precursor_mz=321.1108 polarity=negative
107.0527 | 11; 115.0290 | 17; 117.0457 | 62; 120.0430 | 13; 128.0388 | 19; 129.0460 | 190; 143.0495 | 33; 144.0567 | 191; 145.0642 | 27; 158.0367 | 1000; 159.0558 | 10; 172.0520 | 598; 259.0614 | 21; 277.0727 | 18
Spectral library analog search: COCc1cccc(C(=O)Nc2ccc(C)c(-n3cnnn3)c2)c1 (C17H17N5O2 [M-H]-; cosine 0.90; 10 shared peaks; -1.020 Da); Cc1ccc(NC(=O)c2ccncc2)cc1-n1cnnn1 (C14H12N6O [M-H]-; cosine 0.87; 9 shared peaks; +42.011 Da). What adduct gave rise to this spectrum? [M-H]-. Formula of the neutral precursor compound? C16H14N6O2. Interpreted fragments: 144.0567 C8H6N3-; 117.0457 C7H5N2-. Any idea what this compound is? N1-[4-methyl-3-(1H-1,2,3,4-tetrazol-1-yl)phenyl]benzene-1,3-dicarboxamide. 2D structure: Cc1ccc(NC(=O)c2cccc(C(N)=O)c2)cc1-n1cnnn1. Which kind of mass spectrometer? Bruker timsTOF Pro 2. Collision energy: 60 eV. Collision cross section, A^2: 180.6.
